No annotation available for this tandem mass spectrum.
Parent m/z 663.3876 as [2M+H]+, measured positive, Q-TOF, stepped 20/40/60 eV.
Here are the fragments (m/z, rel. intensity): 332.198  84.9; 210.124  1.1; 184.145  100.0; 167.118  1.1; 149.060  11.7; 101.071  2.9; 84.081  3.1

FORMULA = C18H25N3O3
SMILES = CCc1ccc(O)c(C(=O)N2CCC(N3CCCNC3=O)CC2)c1
